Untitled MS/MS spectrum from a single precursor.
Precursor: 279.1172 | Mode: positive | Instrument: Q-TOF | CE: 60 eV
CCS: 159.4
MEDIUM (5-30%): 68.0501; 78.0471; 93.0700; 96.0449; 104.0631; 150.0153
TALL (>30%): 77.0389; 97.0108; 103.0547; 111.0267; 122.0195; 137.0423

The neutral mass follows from [M+H]+ as 279.1172 - 1.0073 = 278.1099 Da.
The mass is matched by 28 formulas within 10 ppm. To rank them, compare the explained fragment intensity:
C14H18N2O2S +3.7 ppm, 100%
C7H15FN8OS +9.2 ppm, 98%
C9H16F2N6S -9.3 ppm, 93%
Fragment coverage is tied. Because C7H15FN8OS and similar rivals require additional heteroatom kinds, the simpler C14H18N2O2S is chosen (+3.7 ppm; RDBE 7).
Going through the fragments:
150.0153 C8H6OS+, loss of C6H13N2O
137.0423 C8H9S+, loss of C6H10N2O2
122.0195 C7H6S+, loss of C7H13N2O2
111.0267 C6H7S+, loss of C8H12N2O2
97.0108 C5H5S+, loss of C9H14N2O2
96.0449 C5H6NO+, loss of C9H13NOS
68.0501 C4H6N+, loss of C10H13NO2S
Structure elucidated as Cc1ccc(C2CC2C(=O)NCC(=O)NC2CC2)s1; its formula is C14H18N2O2S.
